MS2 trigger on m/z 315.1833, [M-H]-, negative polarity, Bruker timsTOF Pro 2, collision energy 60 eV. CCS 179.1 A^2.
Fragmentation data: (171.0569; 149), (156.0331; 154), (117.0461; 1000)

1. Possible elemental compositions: C17H24N4O2 (+2.1 ppm), C11H26F2N4O4 (-5.2 ppm), C10H21FN10O (+6.9 ppm); 18 CHNOPSFCl formulas within 10 ppm
2. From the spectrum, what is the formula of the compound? C17H24N4O2
3. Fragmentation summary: 171.0569 C10H7N2O-, 156.0331 C9H4N2O-, 117.0461 C7H5N2-
4. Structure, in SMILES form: CC(C(=O)Nc1ccccc1C#N)N(C)CC(=O)NC(C)(C)C
